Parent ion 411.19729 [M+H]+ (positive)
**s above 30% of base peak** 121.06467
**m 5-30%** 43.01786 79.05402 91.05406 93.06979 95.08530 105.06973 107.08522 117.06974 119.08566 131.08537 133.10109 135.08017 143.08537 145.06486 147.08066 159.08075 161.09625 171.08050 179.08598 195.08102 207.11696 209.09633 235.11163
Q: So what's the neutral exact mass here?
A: 410.1905
Q: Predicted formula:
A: C22H28F2O5
Q: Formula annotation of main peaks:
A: 135.08017 C9H11O+; 121.06467 C8H9O+; 107.08522 C8H11+; 105.06973 C8H9+; 91.05406 C7H7+
Q: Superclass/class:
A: Hydroxysteroids
Q: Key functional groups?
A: ketone, alcohol, steroid-type tetracycle
Q: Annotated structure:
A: CC1CC2C3CC(F)C4=CC(=O)C=CC4(C)C3(F)C(O)CC2(C)C1(O)C(=O)CO
Q: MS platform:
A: Orbitrap ID-X
Q: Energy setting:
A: 60% (normalized)
